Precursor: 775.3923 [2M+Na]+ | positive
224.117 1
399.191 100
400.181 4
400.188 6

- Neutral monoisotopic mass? 376.2012
- Anyone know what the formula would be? C21H24N6O
- Precursor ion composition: C42H48N12NaO2+
- Can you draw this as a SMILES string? Cc1nc2c3ccccc3nn2c(C)c1CCC(=O)NC(C)Cn1cccn1
- Structure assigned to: 3-{2,4-dimethylpyrimido[1,2-b]indazol-3-yl}-N-[1-(1H-pyrazol-1-yl)propan-2-yl]propanamide
- Instrument: Bruker timsTOF Pro 2
- Energy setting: 60 eV
- CCS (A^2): 256.1
